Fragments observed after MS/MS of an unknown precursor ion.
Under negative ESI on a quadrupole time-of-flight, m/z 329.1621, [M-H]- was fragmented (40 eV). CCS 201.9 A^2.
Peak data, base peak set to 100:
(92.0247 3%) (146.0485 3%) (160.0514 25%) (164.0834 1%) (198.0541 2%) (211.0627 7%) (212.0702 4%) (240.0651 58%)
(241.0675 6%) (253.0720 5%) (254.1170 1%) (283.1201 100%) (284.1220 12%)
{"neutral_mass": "330.1692", "precursor_ion": "C17H21N4O3-", "fragments": "283.1201 C15H15N4O2-, 253.0720 C13H9N4O2-, 211.0627 C11H7N4O-, 160.0514 C8H6N3O-, 146.0485 C8H6N2O-", "neutral_losses": "C2H6O (ethanol) to 283.1201", "formula": "C17H22N4O3", "rdbe": "9", "groups": "ester, amide, pyridine, imidazole", "smiles": "CCCCc1nc(NC(=O)c2cncc(C)c2)c(C(=O)OCC)[nH]1"}
